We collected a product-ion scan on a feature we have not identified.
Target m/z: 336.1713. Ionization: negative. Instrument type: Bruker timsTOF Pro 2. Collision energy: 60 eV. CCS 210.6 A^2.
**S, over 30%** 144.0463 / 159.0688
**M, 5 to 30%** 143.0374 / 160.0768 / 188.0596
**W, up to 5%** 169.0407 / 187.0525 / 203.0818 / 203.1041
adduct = [M-H]-
formula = C20H23N3O2
smiles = Cc1ccc(C(C)(C)NC(=O)c2ccc3c(c2)C(C)(C)C(=O)N3)cn1
name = 3,3-dimethyl-N-[2-(6-methylpyridin-3-yl)propan-2-yl]-2-oxo-2,3-dihydro-1H-indole-5-carboxamide
